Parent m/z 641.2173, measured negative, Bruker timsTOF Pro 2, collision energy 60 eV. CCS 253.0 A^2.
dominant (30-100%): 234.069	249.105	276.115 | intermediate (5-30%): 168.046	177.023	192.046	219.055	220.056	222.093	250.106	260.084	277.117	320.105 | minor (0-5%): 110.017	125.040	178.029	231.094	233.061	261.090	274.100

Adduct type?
[2M-H]-
What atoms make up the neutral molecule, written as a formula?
C15H16FN3O4
Top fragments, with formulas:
320.105 C15H15FN3O4-, 276.115 C14H15FN3O2-, 260.084 C13H11FN3O2-, 231.094 C13H12FN2O-, 168.046 C8H7FNO2-, 125.040 C7H6FO-
Output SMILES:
COc1cc(C(=O)Nc2cnn(C(C)(C)C(=O)O)c2)ccc1F
